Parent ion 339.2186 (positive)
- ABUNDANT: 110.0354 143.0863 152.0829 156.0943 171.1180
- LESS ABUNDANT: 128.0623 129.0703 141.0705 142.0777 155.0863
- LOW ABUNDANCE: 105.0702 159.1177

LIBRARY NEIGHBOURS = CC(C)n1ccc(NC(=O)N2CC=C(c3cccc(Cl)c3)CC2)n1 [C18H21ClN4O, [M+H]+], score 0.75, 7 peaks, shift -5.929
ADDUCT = [M+H]+
FORMULA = C20H26N4O
PRECURSOR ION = C20H27N4O+
FRAGMENTS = 171.1180 C13H15+; 156.0943 C12H12+; 152.0829 C7H10N3O+; 143.0863 C11H11+; 141.0705 C11H9+; 129.0703 C10H9+; 128.0623 C10H8+; 110.0354 C4H4N3O+
NAME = 4-(3,5-dimethylphenyl)-N-[1-(propan-2-yl)-1H-pyrazol-3-yl]-1,2,3,6-tetrahydropyridine-1-carboxamide
SMILES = n1(C(C)C)ccc(NC(=O)N2CC=C(c3cc(C)cc(C)c3)CC2)n1
INSTRUMENT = Bruker timsTOF Pro 2
COLLISION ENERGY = 40 eV
CCS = 197.8
